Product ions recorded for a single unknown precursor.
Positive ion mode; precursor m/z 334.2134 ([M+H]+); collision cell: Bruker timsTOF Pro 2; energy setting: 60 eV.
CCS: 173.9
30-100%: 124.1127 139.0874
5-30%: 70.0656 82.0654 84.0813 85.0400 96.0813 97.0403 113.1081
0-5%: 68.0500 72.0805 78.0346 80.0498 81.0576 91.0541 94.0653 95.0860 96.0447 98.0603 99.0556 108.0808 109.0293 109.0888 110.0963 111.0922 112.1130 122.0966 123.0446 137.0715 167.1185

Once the [M+H]+ adduct is accounted for, M = 334.2134 - 1.0073 = 333.2061 Da.
Within 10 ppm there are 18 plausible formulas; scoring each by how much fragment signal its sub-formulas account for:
C11H27N9OS +0.6 ppm, 98%
C18H27N3O3 +2.6 ppm, 99%
C12H28N7O2P +5.7 ppm, 99%
C11H24FN9O2 +7.3 ppm, 99%
Tie-break: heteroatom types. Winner C18H27N3O3 (+2.6 ppm, RDBE 7); runner-up C12H28N7O2P needs more element kinds.
Interpreting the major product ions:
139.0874 C7H11N2O+, loss of C11H17NO2
124.1127 C8H14N+, loss of C10H14N2O3
113.1081 C6H13N2+, loss of C12H15NO3
97.0403 C4H5N2O+, loss of C14H23NO2
96.0813 C6H10N+, loss of C12H18N2O3
85.0400 C3H5N2O+, loss of C15H23NO2
84.0813 C5H10N+, loss of C13H18N2O3
82.0654 C5H8N+, loss of C13H20N2O3
70.0656 C4H8N+, loss of C14H20N2O3; pyrrolinium (proline/pyrrolidine immonium)
Observed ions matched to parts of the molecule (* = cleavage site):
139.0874 *CCNC(=O)N1CCC(*)C1
124.1127 *CCC(C*)N1CCCC1
84.0813 *C(*)N1CCCC1
82.0654 *C(*)N1CCCC1
This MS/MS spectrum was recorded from COc1ccc(OCCNC(=O)N2CCC(N3CCCC3)C2)cc1, which has the formula C18H27N3O3.
